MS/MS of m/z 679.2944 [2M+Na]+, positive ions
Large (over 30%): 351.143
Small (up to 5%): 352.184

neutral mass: 328.1535
formula: C17H20N4O3
precursor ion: C34H40N8NaO6+
instrument: Bruker timsTOF Pro 2
collision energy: 20 eV
ccs: 255.9
